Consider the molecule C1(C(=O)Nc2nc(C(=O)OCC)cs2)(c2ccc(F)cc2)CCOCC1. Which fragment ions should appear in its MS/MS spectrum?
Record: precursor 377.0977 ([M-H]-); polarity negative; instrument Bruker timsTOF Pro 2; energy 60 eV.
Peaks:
m/z;rel_int;annotation
65.018;7;
81.977;48;
96.987;74;
112.983;8;
121.049;6;
129.001;38;
145.043;7;
147.062;36;C10H8F-
157.068;5;
159.062;46;C11H8F-
170.016;100;
175.056;28;
177.069;33;
177.075;24;
247.090;59;
271.090;9;C15H15N2OS-
